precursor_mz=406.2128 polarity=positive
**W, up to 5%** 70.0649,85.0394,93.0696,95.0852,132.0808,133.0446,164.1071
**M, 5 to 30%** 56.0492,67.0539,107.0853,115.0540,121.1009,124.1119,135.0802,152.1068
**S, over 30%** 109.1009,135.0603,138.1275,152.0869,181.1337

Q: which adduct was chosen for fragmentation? [M+H]+. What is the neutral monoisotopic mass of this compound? 405.2064. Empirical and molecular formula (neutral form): C21H28FN3O4. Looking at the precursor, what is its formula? C21H29FN3O4+. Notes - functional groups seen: amide; imide; alcohol; urea; benzene ring; aryl fluoride. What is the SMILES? CC1CC(C)CC2(C1)NC(=O)N(CC(=O)NC(C)C(O)c1ccc(F)cc1)C2=O. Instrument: Orbitrap ID-X. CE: NCE 60%.
